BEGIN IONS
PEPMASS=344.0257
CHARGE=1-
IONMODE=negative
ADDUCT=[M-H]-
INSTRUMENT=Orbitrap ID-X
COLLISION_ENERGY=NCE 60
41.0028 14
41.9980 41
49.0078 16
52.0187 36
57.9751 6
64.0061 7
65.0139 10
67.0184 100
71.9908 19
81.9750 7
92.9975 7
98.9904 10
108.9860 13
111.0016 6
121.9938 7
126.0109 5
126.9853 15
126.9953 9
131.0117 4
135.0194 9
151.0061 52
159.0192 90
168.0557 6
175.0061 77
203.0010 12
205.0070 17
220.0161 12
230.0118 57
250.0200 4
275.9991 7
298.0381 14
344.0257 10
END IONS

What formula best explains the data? C16H12ClN3O2S. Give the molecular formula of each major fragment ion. 230.0118 C11H5ClN3O-; 175.0061 C9H4ClN2-; 159.0192 C8H3N2O2-; 67.0184 C4H3O-; 41.9980 CNO-. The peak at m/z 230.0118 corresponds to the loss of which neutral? C5H6OS. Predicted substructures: amide, thioether, benzene ring, furan, pyrazole, aryl chloride. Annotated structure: O=C(Nc1c2c(nn1-c1cccc(Cl)c1)CSC2)c1ccco1.
